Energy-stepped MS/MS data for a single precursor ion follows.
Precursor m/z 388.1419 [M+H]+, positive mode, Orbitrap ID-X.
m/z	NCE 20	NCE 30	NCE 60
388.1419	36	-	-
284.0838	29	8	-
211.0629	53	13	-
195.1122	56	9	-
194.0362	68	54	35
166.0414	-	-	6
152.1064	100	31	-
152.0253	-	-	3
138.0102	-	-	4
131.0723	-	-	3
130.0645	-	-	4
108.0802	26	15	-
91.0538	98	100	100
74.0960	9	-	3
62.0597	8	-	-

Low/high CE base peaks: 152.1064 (C9H14NO+) / 91.0538 (C7H7+).
MS2 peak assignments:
211.0629 C10H12ClN2O+, 195.1122 C10H15N2O2+, 194.0362 C10H9ClNO+, 152.1064 C9H14NO+, 108.0802 C7H10N+, 91.0538 C7H7+
Candidate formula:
C20H22ClN3O3
Compound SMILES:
O=C(NC1CC(=O)N(c2ccc(Cl)cc2)C1)N(CCO)Cc1ccccc1
